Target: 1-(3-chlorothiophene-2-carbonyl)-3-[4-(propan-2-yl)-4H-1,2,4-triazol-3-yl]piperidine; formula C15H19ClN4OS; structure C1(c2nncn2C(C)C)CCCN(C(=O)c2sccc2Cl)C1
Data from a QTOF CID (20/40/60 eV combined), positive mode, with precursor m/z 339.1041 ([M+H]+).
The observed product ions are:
- 116.9568 (3.7) <C4H2ClS+>
- 136.0877 (6.8) <C7H10N3+>
- 144.9516 (100.0) <C5H2ClOS+>
- 179.0937 (21.8)
- 297.0581 (30.6) <C12H14ClN4OS+>
- 339.1046 (72.1) <C15H20ClN4OS+>
Ion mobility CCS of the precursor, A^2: 175.0
